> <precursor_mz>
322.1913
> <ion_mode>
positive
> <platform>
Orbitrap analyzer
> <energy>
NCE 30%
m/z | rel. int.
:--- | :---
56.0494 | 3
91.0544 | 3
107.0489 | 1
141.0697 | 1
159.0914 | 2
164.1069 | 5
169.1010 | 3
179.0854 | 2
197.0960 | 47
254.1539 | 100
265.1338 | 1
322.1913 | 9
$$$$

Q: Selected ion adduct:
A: [M+H]+
Q: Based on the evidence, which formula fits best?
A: C20H23N3O
Q: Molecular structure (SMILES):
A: c1ccc(COc2cccc(CNCCCn3ccnc3)c2)cc1
